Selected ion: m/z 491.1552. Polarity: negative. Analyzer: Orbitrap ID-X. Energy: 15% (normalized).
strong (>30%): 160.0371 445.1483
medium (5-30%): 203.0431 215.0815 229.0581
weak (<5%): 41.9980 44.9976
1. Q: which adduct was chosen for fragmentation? [M+HCOO]-
2. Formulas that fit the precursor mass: C22H21F3N4O3 (+0.9 ppm), C27H24ClFN2O (+2.0 ppm), C17H30ClF3N4S2 (+3.9 ppm); 123 CHNOPSFCl formulas within 5 ppm
3. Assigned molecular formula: C22H21F3N4O3
4. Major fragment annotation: 445.1483 C22H20F3N4O3-; 215.0815 C12H11N2O2-
5. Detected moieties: urea; benzene ring; trifluoromethyl
6. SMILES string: CCOc1ccc(-c2ccc(=O)n(CCNC(=O)Nc3ccc(C(F)(F)F)cc3)n2)cc1
